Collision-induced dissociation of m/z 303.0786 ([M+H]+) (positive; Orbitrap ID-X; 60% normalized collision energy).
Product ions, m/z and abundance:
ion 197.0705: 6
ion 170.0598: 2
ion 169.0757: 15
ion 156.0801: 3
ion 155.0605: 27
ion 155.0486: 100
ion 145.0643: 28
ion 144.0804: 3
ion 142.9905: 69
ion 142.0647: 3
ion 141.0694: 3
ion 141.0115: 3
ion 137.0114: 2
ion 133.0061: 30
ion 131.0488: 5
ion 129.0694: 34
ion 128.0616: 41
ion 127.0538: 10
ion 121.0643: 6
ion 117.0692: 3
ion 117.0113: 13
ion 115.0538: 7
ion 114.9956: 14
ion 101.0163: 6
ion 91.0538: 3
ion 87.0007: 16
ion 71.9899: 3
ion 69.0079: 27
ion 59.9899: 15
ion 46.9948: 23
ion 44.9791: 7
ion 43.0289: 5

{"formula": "C15H14N2O3S", "groups": "ester; lactam; methoxy; thioether; benzene ring", "smiles": "COC(=O)C1=C(C)N=C2SCC(=O)N2C1c1ccccc1"}
